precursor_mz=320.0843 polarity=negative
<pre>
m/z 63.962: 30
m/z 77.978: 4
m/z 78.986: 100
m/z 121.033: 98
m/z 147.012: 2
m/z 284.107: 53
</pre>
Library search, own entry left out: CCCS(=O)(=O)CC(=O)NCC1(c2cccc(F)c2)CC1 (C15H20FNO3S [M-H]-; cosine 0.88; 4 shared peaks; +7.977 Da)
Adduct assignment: [M+Cl]-
What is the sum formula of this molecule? C12H19N3O3S
Which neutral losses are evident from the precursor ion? ClH (hydrogen chloride) to 284.107
2D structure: CC(C)S(=O)(=O)CC(=O)Nc1c2c(nn1C)CCC2
Instrument: Orbitrap ID-X, MSn scans merged into one pseudo-MS2
Which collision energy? NCE 15/20/40/60 merged
